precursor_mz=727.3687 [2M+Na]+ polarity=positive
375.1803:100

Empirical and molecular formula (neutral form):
C20H24N4O2
PRECURSOR_FORMULA:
C40H48N8NaO4+
Formula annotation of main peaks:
375.1803 C20H24N4NaO2+
Which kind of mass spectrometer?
Bruker timsTOF Pro 2
Which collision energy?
40 eV
Collision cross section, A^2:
276.6
